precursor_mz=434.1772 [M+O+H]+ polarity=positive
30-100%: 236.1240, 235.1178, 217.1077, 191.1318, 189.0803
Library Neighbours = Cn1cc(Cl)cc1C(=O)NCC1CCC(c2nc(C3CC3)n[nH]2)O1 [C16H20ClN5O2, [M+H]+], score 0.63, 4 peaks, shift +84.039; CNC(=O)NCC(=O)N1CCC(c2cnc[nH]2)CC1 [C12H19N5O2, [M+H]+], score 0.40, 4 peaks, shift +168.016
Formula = C21H25ClFN5O
Precursor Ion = C21H26ClFN5O2+
Smiles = O=C(NCC1(c2ccc(F)cc2Cl)CC1)N1CCCC(c2n[nH]c(C3CC3)n2)C1
Instrument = Bruker timsTOF Pro 2
Collision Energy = 40 eV
Ccs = 193.7
